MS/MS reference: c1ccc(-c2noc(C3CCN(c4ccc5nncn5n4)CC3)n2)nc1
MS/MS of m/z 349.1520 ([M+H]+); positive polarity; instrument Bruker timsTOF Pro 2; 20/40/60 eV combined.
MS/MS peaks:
78.035 (5%) 120.057 (17%) 121.053 (6%) 146.047 (3%) 148.063 (31%) 174.079 (7%) 202.110 (19%) 230.105 (12%) 349.153 (100%)
CCS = 172.5
